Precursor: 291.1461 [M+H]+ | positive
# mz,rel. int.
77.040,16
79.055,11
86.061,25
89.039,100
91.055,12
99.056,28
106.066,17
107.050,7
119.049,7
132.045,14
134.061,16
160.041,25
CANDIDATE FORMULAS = C12H23N2O4P (-2.5 ppm), C14H18N4O3 (+3.2 ppm), C12H20F2N4S (+4.0 ppm), C14H26O2S2 (+4.8 ppm), C9H16F2N8O (-9.3 ppm); 19 CHNOPSFCl formulas within 10 ppm
FORMULA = C14H18N4O3
FRAGMENTS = 160.041 C9H6NO2+; 106.066 C7H8N+; 99.056 C4H7N2O+; 89.039 C7H5+; 86.061 C4H8NO+
GROUPS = amide, lactam, urea, benzene ring
SMILES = O=C(N)c1cccc(CNC(=O)N2CCNC(=O)CC2)c1
INSTRUMENT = Bruker timsTOF Pro 2
COLLISION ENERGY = 60 eV
